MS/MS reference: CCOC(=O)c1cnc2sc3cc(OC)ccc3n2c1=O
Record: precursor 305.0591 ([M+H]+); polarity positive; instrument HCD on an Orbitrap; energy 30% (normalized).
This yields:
209.0378	13
259.0172	41	C12H7N2O3S+
277.0278	100	C12H9N2O4S+
